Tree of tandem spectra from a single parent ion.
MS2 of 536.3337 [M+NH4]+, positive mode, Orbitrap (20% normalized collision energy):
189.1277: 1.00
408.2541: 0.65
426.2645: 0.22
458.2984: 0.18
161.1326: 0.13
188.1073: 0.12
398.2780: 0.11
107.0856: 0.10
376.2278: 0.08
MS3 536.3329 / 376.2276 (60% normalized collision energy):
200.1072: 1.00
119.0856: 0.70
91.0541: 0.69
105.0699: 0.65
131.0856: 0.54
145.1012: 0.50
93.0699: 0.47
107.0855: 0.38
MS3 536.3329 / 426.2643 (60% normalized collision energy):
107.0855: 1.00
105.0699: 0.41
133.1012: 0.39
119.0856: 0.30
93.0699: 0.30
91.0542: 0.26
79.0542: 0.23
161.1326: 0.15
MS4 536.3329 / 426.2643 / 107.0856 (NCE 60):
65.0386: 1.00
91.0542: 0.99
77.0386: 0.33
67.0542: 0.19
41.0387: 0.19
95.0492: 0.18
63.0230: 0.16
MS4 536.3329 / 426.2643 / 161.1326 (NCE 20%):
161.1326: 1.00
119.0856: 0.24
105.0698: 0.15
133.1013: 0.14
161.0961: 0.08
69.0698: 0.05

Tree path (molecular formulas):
C28H46N3O7+, minus C2H10N2O3 gives C26H36NO4+
1. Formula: C28H42N2O7
2. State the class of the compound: Macrolactams
3. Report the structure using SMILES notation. COC1CCC=C(C)C(=O)Nc2cc(O)cc(c2)CC(C)CC(OC)C(O)C(C)C=C(C)C1OC(N)=O
4. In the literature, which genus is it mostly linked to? Streptomyces
